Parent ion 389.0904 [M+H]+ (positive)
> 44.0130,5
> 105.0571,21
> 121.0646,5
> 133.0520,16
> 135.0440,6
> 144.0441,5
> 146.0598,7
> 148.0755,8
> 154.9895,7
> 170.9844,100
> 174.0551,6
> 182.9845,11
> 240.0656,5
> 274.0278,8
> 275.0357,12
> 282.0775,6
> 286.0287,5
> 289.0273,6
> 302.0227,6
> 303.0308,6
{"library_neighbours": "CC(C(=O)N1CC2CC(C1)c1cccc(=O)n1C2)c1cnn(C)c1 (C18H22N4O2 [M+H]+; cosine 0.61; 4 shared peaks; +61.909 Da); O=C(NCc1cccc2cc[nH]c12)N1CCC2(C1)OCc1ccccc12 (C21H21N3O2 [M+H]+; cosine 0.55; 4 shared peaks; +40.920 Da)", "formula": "C19H17ClN2O5", "fragments": "274.0278 C14H9ClNO3+; 148.0755 C9H10NO+; 146.0598 C9H8NO+", "smiles": "CCNC(=O)c1noc(-c2cc(Cl)c(O)cc2O)c1-c1ccc(OC)cc1", "instrument": "Orbitrap ID-X", "collision_energy": "NCE 60"}
